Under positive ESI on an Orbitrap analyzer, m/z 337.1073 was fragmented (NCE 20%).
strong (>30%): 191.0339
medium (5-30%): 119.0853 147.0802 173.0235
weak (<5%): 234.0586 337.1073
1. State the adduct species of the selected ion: [M+H]+
2. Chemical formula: C20H16O5
3. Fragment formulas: 191.0339 C10H7O4+; 173.0235 C10H5O3+; 147.0802 C10H11O+; 119.0853 C9H11+
4. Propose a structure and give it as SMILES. Cc1ccc(C(=O)COC(=O)c2cc3ccccc3oc2=O)cc1C
5. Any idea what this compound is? 2-(3,4-dimethylphenyl)-2-oxoethyl 2-oxo-2H-chromene-3-carboxylate
